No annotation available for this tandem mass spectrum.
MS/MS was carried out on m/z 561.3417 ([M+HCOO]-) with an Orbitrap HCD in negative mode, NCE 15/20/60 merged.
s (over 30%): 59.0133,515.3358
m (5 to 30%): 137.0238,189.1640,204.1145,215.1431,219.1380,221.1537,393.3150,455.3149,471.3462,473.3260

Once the [M+HCOO]- adduct is accounted for, M = 561.3417 - 44.9982 = 516.3435 Da.
54 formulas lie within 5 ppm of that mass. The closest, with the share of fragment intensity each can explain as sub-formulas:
C32H49FO2S -0.5 ppm, 98%
C25H49N4O5P -1.1 ppm, 100%
C26H49ClN4O4 -1.4 ppm, 98%
C25H41FN10O -2.7 ppm, 100%
C31H48O6 -3.1 ppm, 100%
Fragment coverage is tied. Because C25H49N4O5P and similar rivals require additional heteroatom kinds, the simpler C31H48O6 is chosen (-3.1 ppm; RDBE 8).
Explaining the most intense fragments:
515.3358 C31H47O6-, loss of formic acid from the adduct (CH2O2)
455.3149 C29H43O4-, loss of C3H6O4
221.1537 C14H21O2-, loss of C18H28O6
219.1380 C14H19O2-, loss of C18H30O6
59.0133 C2H3O2-, loss of C30H46O6; acetate or sugar cross-ring ion
Substructures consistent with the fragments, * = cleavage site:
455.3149 *C1CC2(C)C(CC(O)C3C4(C)CCC(O)C(C)C4CCC32C)C1=C(CCC=C(C)C)C(=O)O
221.1537 *C(O)C1C(*)(C)CCC2C(C)C(O)CCC21C
59.0133 *OC(C)=O
Everything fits fusidic acid, C31H48O6, SMILES CC(=O)OC1CC2(C)C(CC(O)C3C4(C)CCC(O)C(C)C4CCC32C)C1=C(CCC=C(C)C)C(=O)O.
What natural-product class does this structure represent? Terpenoids > Triterpenoids
